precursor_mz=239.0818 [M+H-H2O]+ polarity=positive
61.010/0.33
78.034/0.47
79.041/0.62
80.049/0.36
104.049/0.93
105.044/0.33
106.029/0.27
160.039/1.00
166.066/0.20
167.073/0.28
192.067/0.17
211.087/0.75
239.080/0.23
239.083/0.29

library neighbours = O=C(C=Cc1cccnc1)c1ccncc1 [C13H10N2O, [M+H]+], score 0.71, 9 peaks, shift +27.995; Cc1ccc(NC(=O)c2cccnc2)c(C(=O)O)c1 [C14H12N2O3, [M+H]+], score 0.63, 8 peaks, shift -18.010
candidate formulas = C6H14ClFN6O2 (0.0 ppm), C14H12N2O3 (+1.2 ppm), C9H13ClN6O (+4.5 ppm); 11 CHNOPSFCl formulas within 5 ppm
formula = C14H12N2O3
fragments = 211.087 C13H11N2O+, 160.039 C9H6NO2+, 104.049 C7H6N+
smiles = Cc1cccc(C(=O)O)c1NC(=O)c1ccncc1
instrument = Orbitrap ID-X
collision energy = 60% (normalized)
